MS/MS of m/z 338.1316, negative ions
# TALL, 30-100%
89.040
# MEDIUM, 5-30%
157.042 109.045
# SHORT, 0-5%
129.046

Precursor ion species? [M-H]-
What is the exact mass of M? 339.1383
State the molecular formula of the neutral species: C19H18FN3O2
Q: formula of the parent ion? C19H17FN3O2-
Sum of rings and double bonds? 12
Groups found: amide, benzene ring, indole, aryl fluoride
Putative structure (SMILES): CNC(=O)Cn1ccc2ccc(NC(=O)c3cc(C)ccc3F)cc21
Which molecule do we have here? 2-fluoro-5-methyl-N-{1-[(methylcarbamoyl)methyl]-1H-indol-6-yl}benzamide
Instrument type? Bruker timsTOF Pro 2
Collision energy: 60 eV
Collision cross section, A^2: 185.1
